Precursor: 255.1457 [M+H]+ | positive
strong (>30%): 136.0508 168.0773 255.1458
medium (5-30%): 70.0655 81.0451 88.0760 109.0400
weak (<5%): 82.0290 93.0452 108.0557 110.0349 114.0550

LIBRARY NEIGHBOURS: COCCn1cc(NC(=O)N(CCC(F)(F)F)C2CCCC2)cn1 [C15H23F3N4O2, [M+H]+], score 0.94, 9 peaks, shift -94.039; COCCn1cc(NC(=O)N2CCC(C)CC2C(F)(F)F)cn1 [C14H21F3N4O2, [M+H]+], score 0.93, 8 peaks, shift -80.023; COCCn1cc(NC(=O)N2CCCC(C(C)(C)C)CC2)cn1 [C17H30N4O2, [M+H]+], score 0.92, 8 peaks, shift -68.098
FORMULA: C11H18N4O3
SMILES: COCCn1cc(NC(=O)N2CC(C)(O)C2)cn1
INSTRUMENT: Bruker timsTOF Pro 2
COLLISION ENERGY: stepped 20/40/60 eV
CCS: 164.0
